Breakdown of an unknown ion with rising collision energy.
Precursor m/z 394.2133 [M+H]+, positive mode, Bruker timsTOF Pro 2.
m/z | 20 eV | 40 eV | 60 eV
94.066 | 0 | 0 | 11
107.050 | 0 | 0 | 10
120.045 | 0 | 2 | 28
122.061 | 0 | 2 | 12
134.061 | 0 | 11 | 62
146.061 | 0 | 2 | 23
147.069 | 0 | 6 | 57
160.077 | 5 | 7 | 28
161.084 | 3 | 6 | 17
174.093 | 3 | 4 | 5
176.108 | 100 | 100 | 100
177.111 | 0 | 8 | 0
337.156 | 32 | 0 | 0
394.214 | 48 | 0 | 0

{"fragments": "337.156 C20H21N2O3+; 176.108 C11H14NO+; 161.084 C10H11NO+; 160.077 C10H10NO+; 147.069 C9H9NO+; 146.061 C9H8NO+; 134.061 C8H8NO+; 122.061 C7H8NO+", "formula": "C23H27N3O3", "smiles": "CCC1CN(CC(=O)NCc2cccc(C(=O)NC3CC3)c2)c2ccccc2O1", "name": "N-cyclopropyl-3-{[2-(2-ethyl-3,4-dihydro-2H-1,4-benzoxazin-4-yl)acetamido]methyl}benzamide"}
